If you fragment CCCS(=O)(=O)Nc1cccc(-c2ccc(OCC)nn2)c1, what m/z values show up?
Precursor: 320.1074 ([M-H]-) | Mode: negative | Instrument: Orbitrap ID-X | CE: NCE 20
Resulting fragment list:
213.0894:6[C12H11N3O-] 214.0972:7[C12H12N3O-] 292.0747:9[C13H14N3O3S-] 320.1058:100[C15H18N3O3S-]
